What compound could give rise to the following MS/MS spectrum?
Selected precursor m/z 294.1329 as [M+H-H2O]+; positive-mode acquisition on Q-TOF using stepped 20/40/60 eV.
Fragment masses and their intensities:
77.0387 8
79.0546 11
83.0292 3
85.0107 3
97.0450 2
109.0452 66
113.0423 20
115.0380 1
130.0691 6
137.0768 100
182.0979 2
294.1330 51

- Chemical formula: C16H22FNO2S
- Structure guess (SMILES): CC(C)(C(=O)NCC1(O)CCSCC1)c1ccc(F)cc1
